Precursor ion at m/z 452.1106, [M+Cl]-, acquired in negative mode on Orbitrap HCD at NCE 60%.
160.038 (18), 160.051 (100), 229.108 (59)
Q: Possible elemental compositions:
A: C20H18F3N5O2 (-0.1 ppm), C17H27F4NO2S2 (-1.8 ppm), C12H25FN5O8P (-3.1 ppm), C9H21ClF5N9O2 (-3.6 ppm); 77 CHNOPSFCl formulas within 5 ppm
Q: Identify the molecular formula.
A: C20H18F3N5O2
Q: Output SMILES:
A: O=C(Nc1ccc(C(F)(F)F)cc1)N1CCN(c2ccc(-c3ccco3)nn2)CC1
